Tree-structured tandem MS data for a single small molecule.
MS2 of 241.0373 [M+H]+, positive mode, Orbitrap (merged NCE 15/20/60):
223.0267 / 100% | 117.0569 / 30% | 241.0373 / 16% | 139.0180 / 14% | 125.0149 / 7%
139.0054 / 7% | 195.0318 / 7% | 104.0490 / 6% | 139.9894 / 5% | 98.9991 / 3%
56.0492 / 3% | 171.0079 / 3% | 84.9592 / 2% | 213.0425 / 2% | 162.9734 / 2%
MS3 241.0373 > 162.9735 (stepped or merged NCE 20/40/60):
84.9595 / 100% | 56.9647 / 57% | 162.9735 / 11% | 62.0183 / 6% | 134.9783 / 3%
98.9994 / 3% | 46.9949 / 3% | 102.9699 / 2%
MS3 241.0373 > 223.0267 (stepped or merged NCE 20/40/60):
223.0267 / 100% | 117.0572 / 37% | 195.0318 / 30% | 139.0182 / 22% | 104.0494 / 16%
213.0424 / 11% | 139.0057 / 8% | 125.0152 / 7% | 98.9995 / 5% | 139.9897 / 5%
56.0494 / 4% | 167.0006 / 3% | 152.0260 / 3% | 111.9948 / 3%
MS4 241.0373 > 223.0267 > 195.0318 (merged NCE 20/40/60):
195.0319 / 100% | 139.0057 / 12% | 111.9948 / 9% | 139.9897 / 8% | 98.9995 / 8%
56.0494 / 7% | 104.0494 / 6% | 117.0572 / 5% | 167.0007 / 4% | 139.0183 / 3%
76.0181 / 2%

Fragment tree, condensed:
C10H10ClN2O3+ -(H2O)-> C10H8ClN2O2+ -(CO)-> C9H8ClN2O+
{"formula": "C10H9ClN2O3", "smiles": "O=C(O)c1cc(N2CCNC2=O)ccc1Cl", "name": "2-chloro-5-(2-oxoimidazolidin-1-yl)benzoic acid"}
